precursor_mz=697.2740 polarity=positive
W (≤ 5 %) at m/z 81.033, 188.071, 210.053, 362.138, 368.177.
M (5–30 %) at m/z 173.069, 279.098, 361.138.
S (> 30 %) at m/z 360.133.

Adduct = [2M+Na]+
Formula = C19H19N3O3
Fragments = 360.133 C19H19N3NaO3+; 188.071 C11H10NO2+; 173.069 C8H10N2NaO+; 81.033 C5H5O+
Smiles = CCOc1ccc2cc(C(=O)N(CCC#N)Cc3ccco3)[nH]c2c1
Instrument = Bruker timsTOF Pro 2
Collision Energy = 60 eV
Ccs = 249.3
